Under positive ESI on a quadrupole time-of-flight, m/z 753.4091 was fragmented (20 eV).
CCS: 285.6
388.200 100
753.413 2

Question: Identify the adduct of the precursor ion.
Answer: [2M+Na]+
Question: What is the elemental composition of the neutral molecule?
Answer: C22H27N3O2
Question: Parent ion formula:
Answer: C44H54N6NaO4+
